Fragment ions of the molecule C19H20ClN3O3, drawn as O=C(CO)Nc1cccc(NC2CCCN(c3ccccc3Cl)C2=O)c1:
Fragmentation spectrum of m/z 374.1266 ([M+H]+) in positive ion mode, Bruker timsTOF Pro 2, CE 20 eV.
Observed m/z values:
#mz | RelativeIntensity
219.1134 | 100
180.0580 | 76
374.1276 | 62
316.1216 | 6
346.1341 | 4
356.1168 | 4
